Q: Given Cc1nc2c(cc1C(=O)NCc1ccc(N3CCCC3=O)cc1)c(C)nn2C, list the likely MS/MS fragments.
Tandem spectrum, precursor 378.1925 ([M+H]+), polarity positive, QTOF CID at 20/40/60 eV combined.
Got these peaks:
STRONG [30-100%]: m/z 174.092
MEDIUM [5-30%]: m/z 106.065 / 188.082 / 378.193
WEAK [0-5%]: m/z 131.086 / 160.087 / 162.092 / 217.109
